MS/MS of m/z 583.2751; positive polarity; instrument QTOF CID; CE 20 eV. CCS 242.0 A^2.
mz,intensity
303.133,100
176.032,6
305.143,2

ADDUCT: [2M+Na]+
FORMULA: C14H20N2O4
SMILES: COc1ccnc(C(=O)N(C)C(CC(C)C)C(=O)O)c1
